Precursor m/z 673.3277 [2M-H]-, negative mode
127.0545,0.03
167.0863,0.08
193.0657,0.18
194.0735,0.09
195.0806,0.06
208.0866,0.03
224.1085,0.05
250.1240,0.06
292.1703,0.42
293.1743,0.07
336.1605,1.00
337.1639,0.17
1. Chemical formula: C21H23NO3
2. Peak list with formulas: 336.1605 C21H22NO3-; 292.1703 C20H22NO-; 194.0735 C14H10O-; 193.0657 C14H9O-; 167.0863 C13H11-
3. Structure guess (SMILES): CC1CN(C(=O)C2CC2c2ccc3ccccc3c2)CC1CC(=O)O
4. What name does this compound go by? rac-2-[(3R,4R)-4-methyl-1-[2-(naphthalen-2-yl)cyclopropanecarbonyl]pyrrolidin-3-yl]acetic acid
5. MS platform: Bruker timsTOF Pro 2
6. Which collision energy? 60 eV
7. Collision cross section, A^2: 263.2
